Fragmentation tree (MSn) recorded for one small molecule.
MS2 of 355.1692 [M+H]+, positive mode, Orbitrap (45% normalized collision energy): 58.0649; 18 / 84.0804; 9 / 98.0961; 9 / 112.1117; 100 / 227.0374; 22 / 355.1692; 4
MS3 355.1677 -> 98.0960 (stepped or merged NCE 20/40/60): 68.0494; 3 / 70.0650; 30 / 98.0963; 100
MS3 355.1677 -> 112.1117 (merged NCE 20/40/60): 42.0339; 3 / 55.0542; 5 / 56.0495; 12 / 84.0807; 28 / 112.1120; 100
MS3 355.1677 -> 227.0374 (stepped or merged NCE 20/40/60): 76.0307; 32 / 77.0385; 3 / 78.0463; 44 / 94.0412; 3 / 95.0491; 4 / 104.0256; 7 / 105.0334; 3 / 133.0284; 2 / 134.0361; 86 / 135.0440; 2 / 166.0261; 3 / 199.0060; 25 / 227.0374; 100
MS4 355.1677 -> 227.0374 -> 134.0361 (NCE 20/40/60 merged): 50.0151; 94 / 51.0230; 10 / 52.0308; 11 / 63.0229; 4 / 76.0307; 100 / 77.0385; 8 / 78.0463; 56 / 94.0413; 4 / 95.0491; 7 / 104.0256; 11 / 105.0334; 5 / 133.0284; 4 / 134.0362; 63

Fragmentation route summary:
C17H27N2O4S+ -(C11H15NO4S)-> C6H12N+
C17H27N2O4S+ -(C10H13NO4S)-> C7H14N+
C17H27N2O4S+ -(C7H16N2)-> C10H11O4S+ -(C2H5O2S)-> C8H6O2+
Formula	C17H26N2O4S
Name	Sultopride
Smiles	O=S(=O)(CC)c1ccc(OC)c(C(=O)NCC2CCCN2CC)c1
